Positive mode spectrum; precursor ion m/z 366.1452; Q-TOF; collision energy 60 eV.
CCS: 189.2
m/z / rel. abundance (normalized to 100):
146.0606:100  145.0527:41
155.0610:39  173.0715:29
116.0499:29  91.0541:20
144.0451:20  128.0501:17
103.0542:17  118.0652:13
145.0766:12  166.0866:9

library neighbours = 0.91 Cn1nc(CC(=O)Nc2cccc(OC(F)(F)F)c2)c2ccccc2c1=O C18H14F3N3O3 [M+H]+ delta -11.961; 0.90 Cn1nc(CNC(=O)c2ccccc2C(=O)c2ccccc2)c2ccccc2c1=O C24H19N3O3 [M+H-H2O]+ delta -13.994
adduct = [M+H]+
formula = C20H19N3O4
fragments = 173.0715 C10H9N2O+, 155.0610 C10H7N2+, 146.0606 C9H8NO+, 145.0527 C9H7NO+, 144.0451 C9H6NO+, 128.0501 C9H6N+, 116.0499 C8H6N+, 91.0541 C7H7+
smiles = Cn1nc(CC(=O)Nc2ccc3c(c2)OCCCO3)c2ccccc2c1=O
